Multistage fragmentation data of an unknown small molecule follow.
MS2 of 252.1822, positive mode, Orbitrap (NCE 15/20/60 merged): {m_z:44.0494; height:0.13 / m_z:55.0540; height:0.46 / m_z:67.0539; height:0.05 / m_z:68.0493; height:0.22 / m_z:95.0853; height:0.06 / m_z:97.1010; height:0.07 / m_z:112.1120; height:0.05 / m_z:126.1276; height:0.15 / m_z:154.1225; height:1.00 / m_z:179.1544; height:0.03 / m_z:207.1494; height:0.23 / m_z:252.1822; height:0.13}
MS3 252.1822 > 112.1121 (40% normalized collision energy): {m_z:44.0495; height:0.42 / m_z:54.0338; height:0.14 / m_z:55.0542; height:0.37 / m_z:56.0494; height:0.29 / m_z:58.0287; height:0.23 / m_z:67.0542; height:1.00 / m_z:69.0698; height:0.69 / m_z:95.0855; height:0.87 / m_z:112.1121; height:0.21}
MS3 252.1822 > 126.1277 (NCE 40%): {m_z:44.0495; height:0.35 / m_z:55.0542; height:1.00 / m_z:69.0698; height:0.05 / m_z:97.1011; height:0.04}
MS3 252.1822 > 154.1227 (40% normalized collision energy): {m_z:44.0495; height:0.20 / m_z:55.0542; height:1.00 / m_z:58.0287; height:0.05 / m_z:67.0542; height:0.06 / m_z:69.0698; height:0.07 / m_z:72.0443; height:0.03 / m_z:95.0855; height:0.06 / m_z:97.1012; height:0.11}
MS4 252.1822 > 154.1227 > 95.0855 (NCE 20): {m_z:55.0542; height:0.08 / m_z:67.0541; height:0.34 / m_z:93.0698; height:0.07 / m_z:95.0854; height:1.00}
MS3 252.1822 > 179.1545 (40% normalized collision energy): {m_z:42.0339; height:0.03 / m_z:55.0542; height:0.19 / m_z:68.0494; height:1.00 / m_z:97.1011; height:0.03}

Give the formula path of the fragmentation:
C12H22N5O+ -(C5H8N4O)-> C7H14N+
C12H22N5O+ -(C4H6N4O)-> C8H16N+
C12H22N5O+ -(C3H6N4)-> C9H16NO+ -(C2H5NO)-> C7H11+
adduct: [M+H]+
formula: C12H21N5O
smiles: C(NC(=O)Cn1cc(CN)nn1)C1CCCCC1
